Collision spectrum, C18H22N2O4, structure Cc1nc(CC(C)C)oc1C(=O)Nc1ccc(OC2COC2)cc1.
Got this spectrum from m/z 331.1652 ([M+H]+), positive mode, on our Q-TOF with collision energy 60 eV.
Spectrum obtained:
[84.0811 / 5; 96.0448 / 13 = C5H6NO+; 97.0526 / 100 = C5H7NO+; 98.0603 / 39 = C5H8NO+; 106.0653 / 7 = C7H8N+; 108.0445 / 15 = C6H6NO+; 109.0529 / 5 = C6H7NO+; 110.0968 / 13 = C7H12N+; 118.0654 / 5 = C8H8N+; 124.0395 / 9 = C6H6NO2+; 129.0577 / 13 = C9H7N+; 134.0597 / 6 = C8H8NO+; 135.0684 / 11 = C8H9NO+; 139.0993 / 13 = C8H13NO+; 140.1075 / 30 = C8H14NO+; 157.0529 / 5 = C10H7NO+]
Ion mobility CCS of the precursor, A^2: 192.6
